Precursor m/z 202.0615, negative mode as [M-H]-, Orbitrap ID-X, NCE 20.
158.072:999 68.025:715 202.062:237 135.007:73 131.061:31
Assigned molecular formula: C10H9N3O2. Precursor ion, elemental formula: C10H8N3O2-. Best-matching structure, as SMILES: c1c(Cn2cncn2)cccc1C(=O)O.
